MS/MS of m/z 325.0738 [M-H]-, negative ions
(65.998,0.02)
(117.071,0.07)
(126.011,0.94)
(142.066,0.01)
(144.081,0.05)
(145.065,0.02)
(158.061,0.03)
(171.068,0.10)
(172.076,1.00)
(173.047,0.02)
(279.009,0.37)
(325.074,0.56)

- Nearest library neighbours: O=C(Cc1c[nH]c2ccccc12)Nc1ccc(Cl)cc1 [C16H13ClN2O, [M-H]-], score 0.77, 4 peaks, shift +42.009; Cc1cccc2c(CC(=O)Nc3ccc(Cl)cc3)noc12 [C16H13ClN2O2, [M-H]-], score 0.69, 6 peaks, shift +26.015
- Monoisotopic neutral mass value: 326.0822
- Candidate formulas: C13H16Cl2N6 (-0.8 ppm), C19H10N4O2 (+2.1 ppm), C17H15N2O3P (-2.9 ppm), C18H15ClN2O2 (-3.5 ppm), C13H12F2N4O4 (-4.9 ppm); 43 CHNOPSFCl formulas within 5 ppm
- Which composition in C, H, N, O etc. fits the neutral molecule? C18H15ClN2O2
- Which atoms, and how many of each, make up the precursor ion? C18H14ClN2O2-
- Annotated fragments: 172.076 C11H10NO-, 158.061 C10H8NO-, 144.081 C10H10N-, 126.011 C6H5ClN-
- Suggested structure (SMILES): Cc1ccc(-c2cc(CC(=O)Nc3ccc(Cl)cc3)no2)cc1
- Which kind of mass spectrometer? Orbitrap ID-X
- CE: stepped or merged NCE 20/30/60
